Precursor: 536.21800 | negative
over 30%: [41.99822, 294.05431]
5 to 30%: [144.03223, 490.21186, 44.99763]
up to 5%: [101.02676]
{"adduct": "[M+HCOO]-", "candidate_formulas": "C15H37N7O7S2 (+0.4 ppm), C23H33N5O5S (-0.9 ppm), C16H27F6N9O2 (+1.2 ppm), C18H33F4N5O4S (+1.7 ppm), C24H34F4NO3P (-2.9 ppm); 106 CHNOPSFCl formulas within 5 ppm", "formula": "C23H33N5O5S", "precursor_ion": "C24H34N5O7S-", "fragments": "490.21186 C23H32N5O5S-, 294.05431 C12H12N3O4S-, 41.99822 CNO-", "diagnostic_ions": "41.99822 = cyanate", "smiles": "CC(CCNC(=O)c1nnc(-c2ccc(S(=O)(=O)N3CCOCC3)cc2)o1)N1CCCCCC1", "name": "N-[3-(AZEPAN-1-YL)BUTYL]-5-[4-(MORPHOLINE-4-SULFONYL)PHENYL]-1,3,4-OXADIAZOLE-2-CARBOXAMIDE", "instrument": "Orbitrap ID-X, MSn scans merged into one pseudo-MS2", "collision_energy": "stepped or merged NCE 15/20/40/60"}
